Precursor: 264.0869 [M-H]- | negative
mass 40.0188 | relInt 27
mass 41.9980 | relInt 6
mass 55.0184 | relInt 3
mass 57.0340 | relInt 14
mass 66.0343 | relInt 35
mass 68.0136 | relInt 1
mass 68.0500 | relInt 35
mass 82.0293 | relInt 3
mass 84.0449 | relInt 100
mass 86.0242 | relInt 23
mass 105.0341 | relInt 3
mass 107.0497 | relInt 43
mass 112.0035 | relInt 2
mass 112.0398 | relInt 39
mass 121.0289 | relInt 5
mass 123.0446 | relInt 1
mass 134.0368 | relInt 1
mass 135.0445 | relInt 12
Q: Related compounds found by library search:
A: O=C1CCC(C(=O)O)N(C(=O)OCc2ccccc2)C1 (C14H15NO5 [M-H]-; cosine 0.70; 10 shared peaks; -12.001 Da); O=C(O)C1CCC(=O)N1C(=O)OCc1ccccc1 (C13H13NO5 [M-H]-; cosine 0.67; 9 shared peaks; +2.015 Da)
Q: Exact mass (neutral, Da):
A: 265.0950
Q: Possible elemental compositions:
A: C7H16N5O4P (+0.7 ppm), C8H15F4NO4 (+1.7 ppm), C11H17F2NO2S (-2.4 ppm), C13H15NO5 (-3.2 ppm), C9H11F4N5 (-3.3 ppm); 7 CHNOPSFCl formulas within 5 ppm
Q: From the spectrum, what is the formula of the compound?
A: C13H15NO5
Q: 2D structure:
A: O=C(O)C1COCCN1C(=O)OCc1ccccc1
Q: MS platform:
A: Orbitrap ID-X
Q: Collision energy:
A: NCE 60%
